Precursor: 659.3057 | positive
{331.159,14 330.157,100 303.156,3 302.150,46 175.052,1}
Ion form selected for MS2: [2M+H]+
Neutral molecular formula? C16H19N5O3
Assign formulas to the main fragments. 330.157 C16H20N5O3+
Structural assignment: COc1ccc(C(=O)N2CCC3(CCOC3)C2)cc1-n1cnnn1
Which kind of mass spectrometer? Bruker timsTOF Pro 2
Collision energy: 20 eV
Collision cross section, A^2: 255.8
